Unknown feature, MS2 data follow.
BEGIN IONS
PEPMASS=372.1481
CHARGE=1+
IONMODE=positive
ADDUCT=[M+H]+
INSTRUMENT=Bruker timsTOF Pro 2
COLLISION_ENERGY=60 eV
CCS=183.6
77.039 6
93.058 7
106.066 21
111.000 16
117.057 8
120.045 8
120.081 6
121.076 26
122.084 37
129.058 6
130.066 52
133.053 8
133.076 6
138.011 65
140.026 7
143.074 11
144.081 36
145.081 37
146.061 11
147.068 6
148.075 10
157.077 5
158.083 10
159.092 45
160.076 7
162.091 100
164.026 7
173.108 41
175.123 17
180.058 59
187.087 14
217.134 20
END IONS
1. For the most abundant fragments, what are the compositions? 180.058 C10H11ClN+; 162.091 C10H12NO+; 159.092 C10H11N2+; 138.011 C7H5ClN+; 130.066 C9H8N+
2. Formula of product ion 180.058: C10H11ClN+
3. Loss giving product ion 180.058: C10H12N2O2
4. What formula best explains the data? C20H22ClN3O2
5. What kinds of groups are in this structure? amide; lactam; aniline nitrogen; benzene ring; aryl chloride
6. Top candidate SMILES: C1CCN(c2ccccc2Cl)C(=O)C1Nc1cccc(N(C)C(C)=O)c1
